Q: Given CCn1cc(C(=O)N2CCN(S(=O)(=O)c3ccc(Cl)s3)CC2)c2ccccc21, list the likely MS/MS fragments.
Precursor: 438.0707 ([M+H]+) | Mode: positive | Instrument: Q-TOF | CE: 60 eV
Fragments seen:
89.039 [2] 116.050 [13](C8H6N+) 129.058 [4](C9H7N+) 143.073 [3](C10H9N+) 144.045 [45](C9H6NO+)
144.081 [6](C10H10N+) 144.951 [2] 157.053 [6] 172.076 [100](C11H10NO+)
CCS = 202.1
